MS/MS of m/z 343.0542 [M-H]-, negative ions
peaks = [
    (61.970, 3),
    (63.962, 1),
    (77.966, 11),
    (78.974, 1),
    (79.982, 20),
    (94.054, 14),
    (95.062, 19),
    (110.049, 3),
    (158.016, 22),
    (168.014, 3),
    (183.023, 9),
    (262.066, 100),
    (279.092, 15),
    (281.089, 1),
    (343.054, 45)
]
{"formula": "C12H16N4O4S2", "smiles": "S(N)(=O)(=O)Cc1ccc(NS(=O)(=O)c2c(C)n[nH]c2C)cc1", "instrument": "Bruker timsTOF Pro 2", "collision_energy": "20/40/60 eV combined", "ccs": "164.3"}
